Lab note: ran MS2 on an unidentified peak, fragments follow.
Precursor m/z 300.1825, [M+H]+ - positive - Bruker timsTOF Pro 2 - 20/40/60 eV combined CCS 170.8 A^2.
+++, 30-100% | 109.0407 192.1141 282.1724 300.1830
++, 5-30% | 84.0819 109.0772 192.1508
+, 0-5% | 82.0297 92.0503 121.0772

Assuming [M+H]+, what neutral mass results? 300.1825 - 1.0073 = 299.1752 Da.
Neutral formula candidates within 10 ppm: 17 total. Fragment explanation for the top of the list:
C13H22FN5O2 -1.8 ppm, 100%
C16H21N5O +2.0 ppm, 100%
C14H26N3O2P -3.5 ppm, 76%
Tied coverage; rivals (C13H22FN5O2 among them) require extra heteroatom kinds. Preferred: C16H21N5O, +2.0 ppm, RDBE 9.
Fragment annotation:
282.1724 C16H20N5+, loss of water (H2O)
192.1508 C11H18N3+, loss of C5H4N2O
192.1141 C10H14N3O+, loss of C6H8N2
109.0772 C6H9N2+, loss of C10H13N3O
109.0407 C5H5N2O+, loss of C11H17N3
84.0819 C5H10N+, loss of C11H12N4O
Substructure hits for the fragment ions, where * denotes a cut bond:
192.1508 *N1CCCC1CNc1cccc(C)n1
192.1141 *CC1CCCN1C(=O)c1cn[nH]c1C
109.0772 *Nc1cccc(C)n1
109.0407 *C(=O)c1cn[nH]c1C
Structure: Cc1cccc(NCC2CCCN2C(=O)c2cn[nH]c2C)n1 (C16H21N5O).
